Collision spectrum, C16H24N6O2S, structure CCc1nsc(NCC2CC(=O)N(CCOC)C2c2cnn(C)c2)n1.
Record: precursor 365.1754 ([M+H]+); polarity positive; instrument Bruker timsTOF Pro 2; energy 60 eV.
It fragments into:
80.050/16 C5H6N+
87.002/12 C2H3N2S+
88.022/12
92.050/9 C6H6N+
93.046/9 C5H5N2+
94.066/38 C6H8N+
95.062/40 C5H7N2+
105.045/10 C6H5N2+
106.066/11 C7H8N+
118.053/10 C7H6N2+
119.061/11 C7H7N2+
121.077/100 C7H9N2+
133.076/57 C8H9N2+
142.044/37 C5H8N3S+
149.072/12 C8H9N2O+
161.071/9 C9H9N2O+
CCS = 182.6
